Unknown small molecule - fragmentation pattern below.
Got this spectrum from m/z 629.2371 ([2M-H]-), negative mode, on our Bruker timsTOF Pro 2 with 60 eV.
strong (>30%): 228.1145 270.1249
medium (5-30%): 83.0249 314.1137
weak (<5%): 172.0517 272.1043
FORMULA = C16H17N3O4
RDBE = 10
SMILES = C1C(C(=O)O)CCCN1C(=O)c1cccc(-c2noc(C)n2)c1
